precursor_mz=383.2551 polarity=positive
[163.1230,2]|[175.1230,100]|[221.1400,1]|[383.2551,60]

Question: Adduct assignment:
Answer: [M+H]+
Question: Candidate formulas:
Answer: C21H30N6O (-0.7 ppm), C26H32F2 (+1.6 ppm), C19H40FO2PS (+2.0 ppm), C18H39FN2OS2 (-2.5 ppm); 19 CHNOPSFCl formulas within 5 ppm
Question: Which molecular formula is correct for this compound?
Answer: C21H30N6O
Question: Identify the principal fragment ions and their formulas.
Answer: 175.1230 C11H15N2+
Question: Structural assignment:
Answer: n1ccc(C2CN(C(=O)CCN3CCN(c4ccccc4)CC3)CC2N)n1C
Question: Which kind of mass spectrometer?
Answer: Orbitrap ID-X
Question: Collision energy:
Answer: NCE 20
